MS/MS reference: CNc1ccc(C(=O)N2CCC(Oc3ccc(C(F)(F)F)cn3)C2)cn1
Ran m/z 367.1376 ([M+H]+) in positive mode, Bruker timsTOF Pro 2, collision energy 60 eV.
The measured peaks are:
135.0556; 999 / 80.0501; 686 / 107.0605; 301 / 164.0824; 67 / 108.0679; 51 / 137.0715; 45 / 92.0372; 26 / 78.0346; 25 / 146.0214; 23
CCS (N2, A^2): 185.4
